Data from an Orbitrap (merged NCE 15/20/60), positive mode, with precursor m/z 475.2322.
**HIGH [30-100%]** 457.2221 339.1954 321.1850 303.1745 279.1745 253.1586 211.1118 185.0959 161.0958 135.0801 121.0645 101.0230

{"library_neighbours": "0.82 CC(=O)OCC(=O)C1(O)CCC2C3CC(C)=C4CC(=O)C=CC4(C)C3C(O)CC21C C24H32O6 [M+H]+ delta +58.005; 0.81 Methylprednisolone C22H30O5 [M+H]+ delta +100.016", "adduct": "[M+H]+", "neutral_mass": "474.2254", "formula": "C26H34O8", "class": "Pregnane steroids", "groups": "carboxylic acid, ester, ketone, alcohol, steroid-type tetracycle", "name": "Methylprednisolone hemisuccinate", "smiles": "CC1CC2C(C(O)CC3(C)C2CCC3(O)C(=O)COC(=O)CCC(=O)O)C2(C)C=CC(=O)C=C12"}
